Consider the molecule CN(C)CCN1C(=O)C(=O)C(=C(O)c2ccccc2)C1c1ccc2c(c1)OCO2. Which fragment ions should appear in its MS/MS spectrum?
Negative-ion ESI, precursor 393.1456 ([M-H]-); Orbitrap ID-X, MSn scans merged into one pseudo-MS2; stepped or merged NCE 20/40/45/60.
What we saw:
44.9977 149 / 65.0032 22 / 93.0345 33 / 116.0269 79 / 117.0347 23 / 145.0295 32 / 165.0710 32 / 167.0502 24 / 174.0317 22 / 176.0632 38 / 177.0710 38 / 193.0658 180 / 195.0450 933 / 195.0814 254 / 221.0607 1000 / 222.0685 310 / 223.0763 556 / 250.0632 120 / 251.0709 208 / 393.1455 456
